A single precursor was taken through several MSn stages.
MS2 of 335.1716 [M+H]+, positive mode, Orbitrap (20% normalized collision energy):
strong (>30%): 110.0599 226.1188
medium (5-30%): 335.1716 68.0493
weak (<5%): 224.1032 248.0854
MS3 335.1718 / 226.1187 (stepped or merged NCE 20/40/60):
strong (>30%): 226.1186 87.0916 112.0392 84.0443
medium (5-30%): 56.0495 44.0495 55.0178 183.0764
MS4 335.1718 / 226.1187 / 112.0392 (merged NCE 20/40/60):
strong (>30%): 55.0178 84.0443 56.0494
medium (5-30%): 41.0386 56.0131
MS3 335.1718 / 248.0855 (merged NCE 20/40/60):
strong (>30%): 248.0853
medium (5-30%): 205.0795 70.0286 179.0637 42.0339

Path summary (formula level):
C16H23N4O4+, minus C6H7NO gives C10H16N3O3+, minus C5H10N2O gives C5H6NO2+
Formula	C16H22N4O4
Smiles	Cc1noc(C)c1CN1CCN(C(=O)CN2C(=O)CCC2=O)CC1
